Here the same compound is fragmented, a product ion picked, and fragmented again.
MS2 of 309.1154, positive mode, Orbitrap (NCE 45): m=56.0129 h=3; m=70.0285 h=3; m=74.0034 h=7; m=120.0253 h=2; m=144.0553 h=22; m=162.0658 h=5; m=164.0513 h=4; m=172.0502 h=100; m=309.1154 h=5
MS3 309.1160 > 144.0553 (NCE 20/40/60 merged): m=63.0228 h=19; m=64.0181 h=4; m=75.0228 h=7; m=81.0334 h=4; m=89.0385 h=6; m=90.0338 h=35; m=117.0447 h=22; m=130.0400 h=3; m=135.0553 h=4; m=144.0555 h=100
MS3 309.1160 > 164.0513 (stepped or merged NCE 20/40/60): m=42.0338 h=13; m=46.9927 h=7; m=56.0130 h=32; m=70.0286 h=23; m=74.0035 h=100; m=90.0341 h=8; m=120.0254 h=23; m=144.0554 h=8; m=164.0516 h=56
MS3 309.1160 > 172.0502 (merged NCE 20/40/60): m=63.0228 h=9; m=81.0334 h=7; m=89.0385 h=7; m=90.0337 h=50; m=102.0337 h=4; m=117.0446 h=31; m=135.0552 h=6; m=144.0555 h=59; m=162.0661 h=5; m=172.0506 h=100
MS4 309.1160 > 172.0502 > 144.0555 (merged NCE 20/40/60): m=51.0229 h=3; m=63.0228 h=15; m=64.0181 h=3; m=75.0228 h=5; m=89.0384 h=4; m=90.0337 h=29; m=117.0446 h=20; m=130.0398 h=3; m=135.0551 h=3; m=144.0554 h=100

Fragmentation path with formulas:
C14H15F2N4O2+ -(C6H9F2NO2)-> C8H6N3+
C14H15F2N4O2+ -(C8H7N3)-> C6H8F2NO2+
C14H15F2N4O2+ -(C5H9F2NO)-> C9H6N3O+ -(CO)-> C8H6N3+
Question: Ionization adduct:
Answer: [M+H]+
Question: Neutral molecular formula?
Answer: C14H14F2N4O2
Question: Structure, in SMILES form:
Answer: O=C(c1ccc(-c2ncn[nH]2)cc1)N1CCOC(C(F)F)C1
